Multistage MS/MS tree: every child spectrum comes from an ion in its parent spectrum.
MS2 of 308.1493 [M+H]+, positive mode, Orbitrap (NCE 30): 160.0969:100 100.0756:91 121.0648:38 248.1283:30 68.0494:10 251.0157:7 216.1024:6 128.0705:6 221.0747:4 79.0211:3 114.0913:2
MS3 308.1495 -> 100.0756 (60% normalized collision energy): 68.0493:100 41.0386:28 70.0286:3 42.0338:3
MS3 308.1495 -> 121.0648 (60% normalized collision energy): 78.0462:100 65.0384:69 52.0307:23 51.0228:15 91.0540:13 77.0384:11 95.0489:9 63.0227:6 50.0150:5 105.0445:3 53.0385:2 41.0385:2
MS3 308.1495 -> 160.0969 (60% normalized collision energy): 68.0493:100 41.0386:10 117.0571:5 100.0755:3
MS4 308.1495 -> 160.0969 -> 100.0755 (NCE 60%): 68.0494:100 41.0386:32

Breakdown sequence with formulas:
C16H22NO5+ -(C11H12O4)-> C5H10NO+
C16H22NO5+ -(C8H13NO4)-> C8H9O+
C16H22NO5+ -(C9H8O2)-> C7H14NO3+ -(C2H4O2)-> C5H10NO+
formula: C16H21NO5
smiles: COC(=O)C1CC(OC)CN1C(=O)Cc1cccc(OC)c1
